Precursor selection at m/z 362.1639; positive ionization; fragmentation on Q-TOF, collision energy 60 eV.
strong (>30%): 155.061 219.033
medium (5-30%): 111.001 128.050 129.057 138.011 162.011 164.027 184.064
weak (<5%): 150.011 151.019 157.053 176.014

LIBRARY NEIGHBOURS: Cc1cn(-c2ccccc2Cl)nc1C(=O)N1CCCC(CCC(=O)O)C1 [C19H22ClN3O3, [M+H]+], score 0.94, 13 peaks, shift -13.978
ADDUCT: [M+H]+
FORMULA: C19H24ClN3O2
SMILES: CCOCC1CCCN(C(=O)c2nn(-c3ccccc3Cl)cc2C)C1
